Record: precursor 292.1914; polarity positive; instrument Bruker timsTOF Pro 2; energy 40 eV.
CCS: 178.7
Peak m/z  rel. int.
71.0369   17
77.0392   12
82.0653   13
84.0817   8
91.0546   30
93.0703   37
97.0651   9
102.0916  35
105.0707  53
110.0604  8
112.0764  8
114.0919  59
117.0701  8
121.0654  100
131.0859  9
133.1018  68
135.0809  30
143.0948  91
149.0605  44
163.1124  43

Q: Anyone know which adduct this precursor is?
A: [M+H]+
Q: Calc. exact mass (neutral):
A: 291.1834
Q: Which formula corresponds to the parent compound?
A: C17H25NO3
Q: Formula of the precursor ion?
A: C17H26NO3+
Q: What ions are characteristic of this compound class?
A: 91.0546 = benzyl/tropylium
Q: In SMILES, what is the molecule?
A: Cc1ccc(C(C)C)cc1OCC(=O)N1CC(C)(CO)C1
